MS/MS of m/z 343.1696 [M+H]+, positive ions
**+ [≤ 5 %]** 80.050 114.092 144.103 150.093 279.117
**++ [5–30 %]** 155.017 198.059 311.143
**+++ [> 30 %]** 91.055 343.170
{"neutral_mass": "342.1613", "formula": "C16H26N2O4S", "diagnostic_ions": "91.055 = benzyl/tropylium", "groups": "methoxy, tertiary amine, sulfonamide, benzene ring, pyrrolidine", "smiles": "COCC1CC(OC)CN1Cc1cccc(S(=O)(=O)N(C)C)c1", "name": "3-{[(2S,4R)-4-methoxy-2-(methoxymethyl)pyrrolidin-1-yl]methyl}-N,N-dimethylbenzene-1-sulfonamide", "instrument": "Bruker timsTOF Pro 2", "collision_energy": "stepped 20/40/60 eV", "ccs": "179.6"}
